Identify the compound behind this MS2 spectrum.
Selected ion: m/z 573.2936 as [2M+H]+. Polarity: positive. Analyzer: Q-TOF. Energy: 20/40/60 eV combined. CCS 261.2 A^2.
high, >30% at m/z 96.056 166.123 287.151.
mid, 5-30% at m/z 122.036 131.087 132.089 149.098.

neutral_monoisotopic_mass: 286.1430. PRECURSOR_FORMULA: C30H37N8O4+. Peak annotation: 287.151 C15H19N4O2+; 166.123 C10H16NO+; 131.087 C10H11+; 122.036 C5H4N3O+; 96.056 C4H6N3+. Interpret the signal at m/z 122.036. C5H4N3O+. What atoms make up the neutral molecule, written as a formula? C15H18N4O2. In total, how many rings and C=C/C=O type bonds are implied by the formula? 9. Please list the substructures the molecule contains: alcohol, urea, benzene ring. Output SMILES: O=C(Nc1ccnnc1)NC(CCCO)c1ccccc1.
